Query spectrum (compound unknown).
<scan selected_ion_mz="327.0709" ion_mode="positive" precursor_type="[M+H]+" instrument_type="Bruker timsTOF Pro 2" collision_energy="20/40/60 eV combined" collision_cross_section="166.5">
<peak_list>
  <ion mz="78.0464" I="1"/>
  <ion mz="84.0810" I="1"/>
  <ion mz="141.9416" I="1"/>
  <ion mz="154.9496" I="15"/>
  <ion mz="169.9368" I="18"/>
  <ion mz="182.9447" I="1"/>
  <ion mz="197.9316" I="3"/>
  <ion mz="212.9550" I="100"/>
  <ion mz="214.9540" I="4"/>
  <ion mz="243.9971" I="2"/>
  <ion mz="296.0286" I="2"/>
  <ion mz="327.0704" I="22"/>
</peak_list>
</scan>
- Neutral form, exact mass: 326.0630
- Precursor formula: C14H20BrN2O2+
- Peak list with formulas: 212.9550 C8H6BrO2+, 169.9368 C6H3BrO+, 154.9496 C6H4Br+
- Identify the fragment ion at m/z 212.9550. C8H6BrO2+
- Precursor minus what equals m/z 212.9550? C6H14N2
- Predicted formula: C14H19BrN2O2
- From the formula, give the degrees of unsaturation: 6
- Which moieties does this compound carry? amide, methoxy, secondary amine, benzene ring, piperidine, aryl bromide
- Predicted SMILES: CNC1CCN(C(=O)c2ccc(Br)cc2OC)CC1
